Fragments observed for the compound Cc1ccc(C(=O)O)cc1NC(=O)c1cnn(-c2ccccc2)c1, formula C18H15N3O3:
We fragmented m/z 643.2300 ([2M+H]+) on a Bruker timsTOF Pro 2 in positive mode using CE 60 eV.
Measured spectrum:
ProductMz	rel_int (%)	Ion
145.078	10
146.063	4
146.082	6
171.057	100	C10H7N2O+
178.049	4	C9H8NO3+
274.100	10	C17H12N3O+
304.108	53	C18H14N3O2+
CCS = 255.8
